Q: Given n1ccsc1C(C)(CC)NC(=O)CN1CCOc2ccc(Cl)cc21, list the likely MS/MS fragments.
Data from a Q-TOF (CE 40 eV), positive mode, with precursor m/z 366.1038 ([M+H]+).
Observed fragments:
mzs: [98.007, 99.014, 112.022, 125.030, 140.053, 154.006, 182.037]
intensities: [0.10, 0.03, 0.02, 0.05, 0.94, 0.06, 1.00]
